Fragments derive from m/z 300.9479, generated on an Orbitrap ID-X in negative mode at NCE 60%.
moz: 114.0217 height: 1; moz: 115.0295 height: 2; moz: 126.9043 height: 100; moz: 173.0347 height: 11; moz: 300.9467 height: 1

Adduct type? [M-H]-. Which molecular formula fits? C9H7IN2O2. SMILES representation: O=C(OC)c1ccc2c(I)[nH]nc2c1.
